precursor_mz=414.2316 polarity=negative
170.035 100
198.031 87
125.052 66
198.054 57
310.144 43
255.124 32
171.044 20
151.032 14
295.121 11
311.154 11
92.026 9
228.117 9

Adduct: [M-H]-
Formula: C22H30FN5O2
Rdbe: 10
Groups: amide; tertiary amine; benzene ring; piperidine; pyrazole; aryl fluoride
Smiles: CC(C)Cn1cc(C(=O)Nc2cc(NC(=O)CN3CCCCC3C)ccc2F)cn1
Name: N-{2-fluoro-5-[2-(2-methylpiperidin-1-yl)acetamido]phenyl}-1-(2-methylpropyl)-1H-pyrazole-4-carboxamide
Instrument: Bruker timsTOF Pro 2
Collision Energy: 60 eV
Ccs: 198.6
